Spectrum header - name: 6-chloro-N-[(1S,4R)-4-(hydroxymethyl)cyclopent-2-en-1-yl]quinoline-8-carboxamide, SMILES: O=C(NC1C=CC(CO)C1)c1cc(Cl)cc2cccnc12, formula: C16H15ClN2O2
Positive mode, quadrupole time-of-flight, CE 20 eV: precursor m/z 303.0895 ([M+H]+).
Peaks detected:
<mz>79.0551 190.0059 207.0325 303.0902</mz>
<RelativeIntensity>6 28 100 9</RelativeIntensity>
Ion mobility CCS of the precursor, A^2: 167.4
